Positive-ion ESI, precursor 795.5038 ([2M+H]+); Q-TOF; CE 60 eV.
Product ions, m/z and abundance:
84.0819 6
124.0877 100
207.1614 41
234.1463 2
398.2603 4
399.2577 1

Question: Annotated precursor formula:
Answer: C44H63N10O4+
Question: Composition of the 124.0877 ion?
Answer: C6H10N3+
Question: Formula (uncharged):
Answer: C22H31N5O2
Question: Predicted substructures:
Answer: methoxy; urea; benzene ring; piperidine
Question: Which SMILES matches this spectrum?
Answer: N1(C(=O)NCCc2cc(C)ccc2OC)CCCCC1c1nnc2n1CCCC2
